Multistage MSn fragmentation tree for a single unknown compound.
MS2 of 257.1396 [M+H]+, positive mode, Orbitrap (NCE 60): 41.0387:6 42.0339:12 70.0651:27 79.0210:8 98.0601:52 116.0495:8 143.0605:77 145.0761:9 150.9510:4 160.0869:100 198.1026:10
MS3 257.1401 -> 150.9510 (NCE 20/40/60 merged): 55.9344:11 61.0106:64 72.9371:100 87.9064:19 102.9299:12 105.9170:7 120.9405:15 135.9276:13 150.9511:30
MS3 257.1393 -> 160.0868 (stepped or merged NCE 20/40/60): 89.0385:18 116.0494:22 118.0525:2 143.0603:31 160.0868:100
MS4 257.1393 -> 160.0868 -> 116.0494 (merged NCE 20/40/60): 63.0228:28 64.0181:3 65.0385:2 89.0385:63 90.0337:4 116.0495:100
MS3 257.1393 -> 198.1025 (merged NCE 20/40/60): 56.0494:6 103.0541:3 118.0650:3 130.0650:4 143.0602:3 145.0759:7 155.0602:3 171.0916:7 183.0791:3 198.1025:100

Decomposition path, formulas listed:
C14H17N4O+ -(C5H7NO)-> C9H10N3+ -(CH4N2)-> C8H6N+
C14H17N4O+ -(C2H5NO)-> C12H12N3+
- Based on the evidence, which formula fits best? C14H16N4O
- What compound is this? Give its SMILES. Cc1ccc2ncnc(NC3CC(=O)N(C)C3)c2c1
